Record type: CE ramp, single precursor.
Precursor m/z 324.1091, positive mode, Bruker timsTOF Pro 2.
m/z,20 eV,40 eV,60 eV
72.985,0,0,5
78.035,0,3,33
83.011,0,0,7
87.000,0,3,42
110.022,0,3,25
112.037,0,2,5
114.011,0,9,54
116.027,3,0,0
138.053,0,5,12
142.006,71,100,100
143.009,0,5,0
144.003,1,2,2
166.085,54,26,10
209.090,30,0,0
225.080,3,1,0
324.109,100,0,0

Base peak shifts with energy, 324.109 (C13H18ClF3N3O+) first, then 142.006 (C6H5ClNO+) at the top of the ramp.
ADDUCT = [M+H]+
FRAGMENTS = 166.085 C7H11F3N+; 142.006 C6H5ClNO+; 138.053 C5H7F3N+; 114.011 C5H5ClN+; 110.022 C3H3F3N+
FORMULA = C13H17ClF3N3O
SMILES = Cn1cc(Cl)cc1C(=O)NC1CCCN(CC(F)(F)F)C1
NAME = 4-chloro-1-methyl-N-[1-(2,2,2-trifluoroethyl)piperidin-3-yl]-1H-pyrrole-2-carboxamide
